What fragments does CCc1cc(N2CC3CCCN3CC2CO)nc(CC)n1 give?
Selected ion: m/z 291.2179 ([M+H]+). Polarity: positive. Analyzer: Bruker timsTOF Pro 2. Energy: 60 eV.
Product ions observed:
    164.1194=100
    137.1081=74
    122.0844=51
    190.1341=46
    152.1195=46
    121.0770=45
    96.0813=39
    178.1344=37
Collision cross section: 175.1
